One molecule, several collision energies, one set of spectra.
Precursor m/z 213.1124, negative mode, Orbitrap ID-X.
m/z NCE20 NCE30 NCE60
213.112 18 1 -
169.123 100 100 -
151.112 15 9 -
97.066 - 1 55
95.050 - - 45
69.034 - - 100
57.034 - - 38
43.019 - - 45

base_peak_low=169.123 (C10H17O2-); base_peak_high=69.034 (C4H5O-)
Adduct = [M-H]-
Fragments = 169.123 C10H17O2-, 151.112 C10H15O-, 97.066 C6H9O-, 95.050 C6H7O-, 69.034 C4H5O-, 57.034 C3H5O-, 43.019 C2H3O-
Formula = C11H18O4
Class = Fatty acids and conjugates
Name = (E)-2-Undecenedioic acid
Smiles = O=C(O)C=CCCCCCCCC(=O)O
